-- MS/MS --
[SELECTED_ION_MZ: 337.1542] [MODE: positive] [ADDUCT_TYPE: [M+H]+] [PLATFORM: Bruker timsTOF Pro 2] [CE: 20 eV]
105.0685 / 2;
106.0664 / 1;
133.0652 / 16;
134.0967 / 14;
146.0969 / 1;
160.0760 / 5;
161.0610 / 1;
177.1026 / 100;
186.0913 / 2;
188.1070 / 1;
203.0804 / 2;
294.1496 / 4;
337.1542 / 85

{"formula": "C20H20N2O3", "smiles": "NC(=O)c1cccc2c1CCCN2C(=O)C1COc2ccccc2C1"}
